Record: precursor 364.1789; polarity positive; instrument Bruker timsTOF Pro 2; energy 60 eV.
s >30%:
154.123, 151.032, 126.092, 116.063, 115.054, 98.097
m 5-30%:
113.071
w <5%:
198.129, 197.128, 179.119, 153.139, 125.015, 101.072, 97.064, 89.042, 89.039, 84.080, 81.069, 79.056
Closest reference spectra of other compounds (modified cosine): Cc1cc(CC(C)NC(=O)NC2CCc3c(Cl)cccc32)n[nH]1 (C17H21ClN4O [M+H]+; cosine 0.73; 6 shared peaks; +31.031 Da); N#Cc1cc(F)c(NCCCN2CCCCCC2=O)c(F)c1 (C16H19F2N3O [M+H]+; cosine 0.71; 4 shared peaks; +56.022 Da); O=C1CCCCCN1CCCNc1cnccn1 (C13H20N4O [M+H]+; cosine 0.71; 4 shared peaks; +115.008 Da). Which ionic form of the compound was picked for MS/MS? [M+H]+. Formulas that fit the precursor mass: C12H25F4N5OS (+0.1 ppm), C19H26ClN3O2 (+0.7 ppm), C16H30ClN3O2S (-8.5 ppm); 55 CHNOPSFCl formulas within 10 ppm. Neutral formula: C19H26ClN3O2. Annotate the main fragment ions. 126.092 C7H12NO+; 98.097 C6H12N+; 79.056 C6H7+. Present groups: alcohol, secondary amine, benzene ring, pyrazole, aryl chloride. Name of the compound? 4-{[({1-[(2-chlorophenyl)methyl]-3,5-dimethyl-1H-pyrazol-4-yl}methyl)amino]methyl}oxan-4-ol. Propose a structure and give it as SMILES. Cc1nn(Cc2ccccc2Cl)c(C)c1CNCC1(O)CCOCC1.
